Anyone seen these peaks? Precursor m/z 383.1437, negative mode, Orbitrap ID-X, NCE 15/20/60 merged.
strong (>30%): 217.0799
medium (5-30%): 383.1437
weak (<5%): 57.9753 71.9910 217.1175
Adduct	[M-H]-
Candidate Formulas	C21H24N2O3S (+0.6 ppm), C11H22F2N8O3S (+1.6 ppm), C22H17FN6 (+2.9 ppm); 56 CHNOPSFCl formulas within 5 ppm
Formula	C21H24N2O3S
Rdbe	11
Groups	carboxylic acid; amide; benzene ring; thiazole
Name	3-({[4-(4-isopropylphenyl)-1,3-thiazol-2-yl]amino}carbonyl)bicyclo[2.2.1]heptane-2-carboxylic acid
Smiles	CC(C)c1ccc(-c2csc(NC(=O)C3C4CCC(C4)C3C(=O)O)n2)cc1
